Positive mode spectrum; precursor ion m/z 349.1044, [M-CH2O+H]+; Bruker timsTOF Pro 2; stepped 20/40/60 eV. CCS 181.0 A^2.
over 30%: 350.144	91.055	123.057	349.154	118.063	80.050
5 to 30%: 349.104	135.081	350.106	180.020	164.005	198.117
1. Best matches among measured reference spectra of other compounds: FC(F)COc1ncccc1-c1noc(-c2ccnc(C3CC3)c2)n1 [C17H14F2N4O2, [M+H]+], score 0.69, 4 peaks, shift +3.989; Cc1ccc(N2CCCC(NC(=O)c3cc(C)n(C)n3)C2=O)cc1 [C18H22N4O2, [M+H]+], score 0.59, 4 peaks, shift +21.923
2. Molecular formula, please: C18H22N2O3S2
3. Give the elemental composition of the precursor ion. C17H21N2O2S2+
4. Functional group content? methoxy; sulfonamide; thioether; benzene ring; pyridine; piperidine
5. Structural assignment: COc1cccc(CSc2ccc(S(=O)(=O)N3CCCCC3)cn2)c1
